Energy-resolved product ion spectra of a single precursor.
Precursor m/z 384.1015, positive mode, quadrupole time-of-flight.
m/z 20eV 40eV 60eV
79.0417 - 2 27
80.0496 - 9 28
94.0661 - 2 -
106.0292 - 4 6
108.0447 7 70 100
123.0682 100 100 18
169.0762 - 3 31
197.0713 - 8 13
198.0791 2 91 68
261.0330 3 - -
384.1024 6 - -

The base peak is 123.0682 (C7H9NO+) when the collision energy is low and 108.0447 (C6H6NO+) when it is high.
1. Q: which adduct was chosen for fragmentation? [M+H]+
2. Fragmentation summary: 197.0713 C12H9N2O+; 169.0762 C11H9N2+; 123.0682 C7H9NO+; 108.0447 C6H6NO+; 80.0496 C5H6N+; 79.0417 C5H5N+
3. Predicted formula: C19H17N3O4S
4. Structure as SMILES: COc1ccccc1NS(=O)(=O)c1ccc(NC(=O)c2ccncc2)cc1
